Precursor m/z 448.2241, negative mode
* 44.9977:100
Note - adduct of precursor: [M+HCOO]-. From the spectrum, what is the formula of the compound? C25H29N3O2. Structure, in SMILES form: Cc1ccc(-c2nn(Cc3ccccc3)cc2C(=O)N2CCCC(C)(CO)C2)cc1. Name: {1-[1-benzyl-3-(4-methylphenyl)-1H-pyrazole-4-carbonyl]-3-methylpiperidin-3-yl}methanol. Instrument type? Orbitrap ID-X. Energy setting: NCE 60.
